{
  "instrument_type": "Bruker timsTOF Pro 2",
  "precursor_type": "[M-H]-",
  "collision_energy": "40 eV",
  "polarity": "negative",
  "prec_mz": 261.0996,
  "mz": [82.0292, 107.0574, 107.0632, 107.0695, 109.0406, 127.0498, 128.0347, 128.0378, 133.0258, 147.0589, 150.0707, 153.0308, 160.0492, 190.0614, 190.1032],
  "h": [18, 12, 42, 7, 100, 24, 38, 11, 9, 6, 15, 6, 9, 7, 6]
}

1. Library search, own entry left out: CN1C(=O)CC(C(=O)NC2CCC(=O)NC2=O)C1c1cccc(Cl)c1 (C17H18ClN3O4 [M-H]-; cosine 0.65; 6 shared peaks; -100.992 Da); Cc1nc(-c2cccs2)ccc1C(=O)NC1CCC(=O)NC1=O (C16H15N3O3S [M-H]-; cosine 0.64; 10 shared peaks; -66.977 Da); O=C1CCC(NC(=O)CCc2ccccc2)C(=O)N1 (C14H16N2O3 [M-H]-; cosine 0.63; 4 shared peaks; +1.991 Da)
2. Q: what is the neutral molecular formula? C12H14N4O3
3. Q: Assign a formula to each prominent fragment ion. 190.0614 C9H8N3O2-; 127.0498 C5H7N2O2-; 109.0406 C5H5N2O-; 107.0632 C6H7N2-; 82.0292 C4H4NO-
4. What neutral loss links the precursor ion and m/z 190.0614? C3H5NO
5. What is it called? N-(2,6-dioxopiperidin-3-yl)-4-ethylpyrimidine-5-carboxamide
6. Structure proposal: C(=O)(NC1CCC(=O)NC1=O)c1cncnc1CC
